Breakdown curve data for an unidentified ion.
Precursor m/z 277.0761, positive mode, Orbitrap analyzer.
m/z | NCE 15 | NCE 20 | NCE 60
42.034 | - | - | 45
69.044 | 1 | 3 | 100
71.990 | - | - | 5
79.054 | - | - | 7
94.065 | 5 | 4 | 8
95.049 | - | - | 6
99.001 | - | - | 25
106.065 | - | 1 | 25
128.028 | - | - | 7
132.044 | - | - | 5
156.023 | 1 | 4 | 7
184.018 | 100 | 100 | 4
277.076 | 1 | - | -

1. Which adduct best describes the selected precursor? [M+H]+
2. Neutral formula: C12H12N4O2S
3. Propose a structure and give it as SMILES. Cc1n[nH]c(SCC(=O)Nc2ccccc2)nc1=O
